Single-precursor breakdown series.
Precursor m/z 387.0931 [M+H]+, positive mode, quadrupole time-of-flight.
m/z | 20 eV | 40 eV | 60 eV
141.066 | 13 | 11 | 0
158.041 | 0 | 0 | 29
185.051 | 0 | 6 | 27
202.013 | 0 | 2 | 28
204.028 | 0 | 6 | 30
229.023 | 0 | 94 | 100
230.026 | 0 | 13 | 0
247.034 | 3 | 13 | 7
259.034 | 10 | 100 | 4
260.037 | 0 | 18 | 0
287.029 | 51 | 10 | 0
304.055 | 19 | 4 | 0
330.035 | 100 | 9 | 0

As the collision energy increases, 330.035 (C15H9FN3O3S+) gives way to 229.023 (C12H6FN2S+) as the dominant ion.
1. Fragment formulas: 330.035 C15H9FN3O3S+; 304.055 C14H11FN3O2S+; 287.029 C14H8FN2O2S+; 259.034 C13H8FN2OS+; 247.034 C12H8FN2OS+; 229.023 C12H6FN2S+
2. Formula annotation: C18H15FN4O3S
3. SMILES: Fc1ccc(-c2csc3ncnc(OCC(=O)NC(=O)NCC=C)c23)cc1
